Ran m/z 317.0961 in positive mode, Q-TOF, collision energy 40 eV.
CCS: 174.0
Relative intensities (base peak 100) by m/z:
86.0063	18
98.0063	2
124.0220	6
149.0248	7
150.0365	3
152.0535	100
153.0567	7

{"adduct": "[M+H]+", "neutral_mass": "316.0882", "precursor_ion": "C16H17N2O3S+", "fragments": "152.0535 C8H10NS+; 150.0365 C8H8NS+; 149.0248 C8H5O3+; 124.0220 C6H6NS+; 86.0063 C3H4NS+", "formula": "C16H16N2O3S", "rdbe": "10", "groups": "carboxylic acid, amide, benzene ring, thiazole", "smiles": "C1(NC(=O)c2cccc(C(=O)O)c2)(c2nccs2)CCCC1", "name": "3-{[1-(1,3-thiazol-2-yl)cyclopentyl]carbamoyl}benzoic acid"}
